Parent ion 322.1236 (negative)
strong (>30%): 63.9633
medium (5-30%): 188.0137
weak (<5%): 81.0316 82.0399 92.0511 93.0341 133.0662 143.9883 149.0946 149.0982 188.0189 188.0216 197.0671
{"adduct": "[M-H]-", "neutral_mass": "323.1304", "formula": "C15H21N3O3S", "precursor_ion": "C15H20N3O3S-", "fragments": "188.0137 C5H6N3O3S-, 82.0399 C3H4N3-, 63.9633 O2S-", "rdbe": "7", "smiles": "CC(C)(C)c1ccccc1S(=O)(=O)Nc1cnn(CCO)c1", "name": "2-tert-butyl-N-[1-(2-hydroxyethyl)-1H-pyrazol-4-yl]benzene-1-sulfonamide", "instrument": "Bruker timsTOF Pro 2", "collision_energy": "60 eV", "ccs": "175.3"}
